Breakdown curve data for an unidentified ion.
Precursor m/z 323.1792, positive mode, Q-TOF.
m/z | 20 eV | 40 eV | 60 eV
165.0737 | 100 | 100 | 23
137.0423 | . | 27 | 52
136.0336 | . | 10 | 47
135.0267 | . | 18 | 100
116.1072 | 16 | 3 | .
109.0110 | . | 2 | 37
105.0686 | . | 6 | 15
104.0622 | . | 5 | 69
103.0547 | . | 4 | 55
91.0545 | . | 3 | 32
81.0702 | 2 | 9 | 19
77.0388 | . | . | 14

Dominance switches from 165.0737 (C10H13S+) to 135.0267 (C8H7S+) across the collision energy range.
{"adduct": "[M+H]+", "formula": "C17H26N2O2S", "smiles": "c1(SCC)ccc(C(C)NC(=O)NCC2CCC(O)C2)cc1"}
